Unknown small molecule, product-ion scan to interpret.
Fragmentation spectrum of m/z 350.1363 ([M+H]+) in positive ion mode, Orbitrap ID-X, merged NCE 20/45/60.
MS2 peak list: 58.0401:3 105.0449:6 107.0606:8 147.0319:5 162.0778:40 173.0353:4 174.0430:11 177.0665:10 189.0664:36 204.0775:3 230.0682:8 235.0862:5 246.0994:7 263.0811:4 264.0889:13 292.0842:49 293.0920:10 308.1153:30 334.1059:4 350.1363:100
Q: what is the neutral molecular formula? C17H15N7O2. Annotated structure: COc1cc2ncnc(-n3nc(-c4ccccn4)nc3N)c2cc1OC.
